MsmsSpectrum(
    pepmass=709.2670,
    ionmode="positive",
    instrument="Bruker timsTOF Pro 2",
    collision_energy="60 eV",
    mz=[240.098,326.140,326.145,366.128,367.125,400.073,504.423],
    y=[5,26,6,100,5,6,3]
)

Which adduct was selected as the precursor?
[2M+Na]+
Provide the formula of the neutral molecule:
C17H20F3NO3
The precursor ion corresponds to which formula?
C34H40F6N2NaO6+
